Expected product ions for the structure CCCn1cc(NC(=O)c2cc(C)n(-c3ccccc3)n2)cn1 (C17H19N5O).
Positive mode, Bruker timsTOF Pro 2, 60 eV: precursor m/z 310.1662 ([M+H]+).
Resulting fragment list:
- M, 5–30 %: 89.039; 103.055; 115.042; 116.050; 130.066; 156.068
- S, > 30 %: 142.053; 185.071
